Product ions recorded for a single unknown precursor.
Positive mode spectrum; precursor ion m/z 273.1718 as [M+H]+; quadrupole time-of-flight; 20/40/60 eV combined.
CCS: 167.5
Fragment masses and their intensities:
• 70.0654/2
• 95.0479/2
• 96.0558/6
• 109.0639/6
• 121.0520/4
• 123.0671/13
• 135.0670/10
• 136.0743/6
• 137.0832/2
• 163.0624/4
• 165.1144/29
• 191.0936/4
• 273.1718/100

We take [M+H]+, so the intact neutral weighs 273.1718 - 1.0073 = 272.1645 Da.
formula_candidates=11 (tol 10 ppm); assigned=C15H20N4O; error=+3.0 ppm; rdbe=8
Proposed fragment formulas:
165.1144 C8H13N4+, loss of C7H8O
163.0624 C7H7N4O+, loss of C8H14
135.0670 C6H7N4+, loss of C9H14O
123.0671 C5H7N4+, loss of C10H14O
121.0520 C5H5N4+, loss of C10H16O
109.0639 C7H9O+, loss of C8H12N4
96.0558 C4H6N3+, loss of C11H15NO
Substructures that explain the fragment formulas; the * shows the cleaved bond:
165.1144 *Nc1cncnc1N1CCCC1
109.0639 *C(=O)CCCCC#C
96.0558 *Nc1cncnc1*
All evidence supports C15H20N4O with the connectivity C#CCCCCC(=O)Nc1cncnc1N1CCCC1.
